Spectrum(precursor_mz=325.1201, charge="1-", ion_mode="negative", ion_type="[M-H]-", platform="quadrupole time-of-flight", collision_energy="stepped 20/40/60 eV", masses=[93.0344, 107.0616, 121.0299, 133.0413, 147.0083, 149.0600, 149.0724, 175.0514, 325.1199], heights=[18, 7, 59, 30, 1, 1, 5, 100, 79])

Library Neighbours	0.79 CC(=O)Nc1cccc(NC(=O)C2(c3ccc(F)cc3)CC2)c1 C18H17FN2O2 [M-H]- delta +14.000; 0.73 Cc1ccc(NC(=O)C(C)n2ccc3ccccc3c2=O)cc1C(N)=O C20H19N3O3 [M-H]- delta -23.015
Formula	C18H18N2O4
Fragments	175.0514 C9H7N2O2-; 133.0413 C7H5N2O-; 121.0299 C7H5O2-; 107.0616 C6H7N2-; 93.0344 C6H5O-
Smiles	c12cc(CC(=O)Nc3cccc(NC(C)=O)c3)ccc1OCCO2
